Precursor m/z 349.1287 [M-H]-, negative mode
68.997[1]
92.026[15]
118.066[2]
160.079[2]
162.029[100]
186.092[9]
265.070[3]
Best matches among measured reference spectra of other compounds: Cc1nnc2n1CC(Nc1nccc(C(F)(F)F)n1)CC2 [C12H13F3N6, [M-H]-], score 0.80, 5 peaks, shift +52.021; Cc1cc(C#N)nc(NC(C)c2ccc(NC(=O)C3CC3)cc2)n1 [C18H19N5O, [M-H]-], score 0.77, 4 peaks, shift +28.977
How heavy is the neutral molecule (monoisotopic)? 350.1354
Q: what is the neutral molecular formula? C17H17F3N4O
Deduced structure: CC(Nc1nccc(C(F)(F)F)n1)c1ccc(NC(=O)C2CC2)cc1
Which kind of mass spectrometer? Bruker timsTOF Pro 2
Collision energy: 40 eV
CCS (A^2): 191.9
